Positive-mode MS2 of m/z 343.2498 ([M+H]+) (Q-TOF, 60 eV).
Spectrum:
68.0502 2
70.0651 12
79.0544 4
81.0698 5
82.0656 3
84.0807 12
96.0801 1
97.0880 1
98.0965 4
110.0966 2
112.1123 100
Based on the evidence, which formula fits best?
C20H30N4O
What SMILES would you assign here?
CN1CCCCC1CN1CCN(CCOc2cccc(C#N)c2)CC1
